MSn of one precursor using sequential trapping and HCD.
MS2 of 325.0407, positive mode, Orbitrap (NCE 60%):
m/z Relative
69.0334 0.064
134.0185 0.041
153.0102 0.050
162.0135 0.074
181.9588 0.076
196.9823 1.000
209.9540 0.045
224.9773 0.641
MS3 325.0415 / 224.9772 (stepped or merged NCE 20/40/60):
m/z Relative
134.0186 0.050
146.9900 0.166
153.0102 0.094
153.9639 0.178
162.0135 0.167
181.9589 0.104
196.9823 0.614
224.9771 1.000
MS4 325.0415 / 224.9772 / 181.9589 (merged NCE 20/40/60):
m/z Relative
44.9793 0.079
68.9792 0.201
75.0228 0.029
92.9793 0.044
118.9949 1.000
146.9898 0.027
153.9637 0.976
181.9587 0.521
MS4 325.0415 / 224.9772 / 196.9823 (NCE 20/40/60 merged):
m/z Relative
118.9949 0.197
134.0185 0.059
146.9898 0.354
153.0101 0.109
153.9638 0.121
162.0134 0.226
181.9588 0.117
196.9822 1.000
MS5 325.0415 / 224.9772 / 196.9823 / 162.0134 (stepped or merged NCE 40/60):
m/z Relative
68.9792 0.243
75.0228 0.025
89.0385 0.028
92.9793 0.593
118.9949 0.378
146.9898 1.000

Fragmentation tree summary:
C14H14ClN2O3S+, minus C4H8N2O gives C10H6ClO2S+, minus C2H3O gives C8H3ClOS+
C14H14ClN2O3S+, minus C4H8N2O gives C10H6ClO2S+, minus CO gives C9H6ClOS+, minus Cl gives C9H6OS+
Question: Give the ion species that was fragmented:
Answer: [M+H]+
Question: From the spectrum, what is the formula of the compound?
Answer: C14H13ClN2O3S
Question: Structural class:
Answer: Benzothiophenes / 1-benzothiophenes
Question: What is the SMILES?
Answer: COc1ccc2c(Cl)c(C(=O)NNC(=O)C3CC3)sc2c1
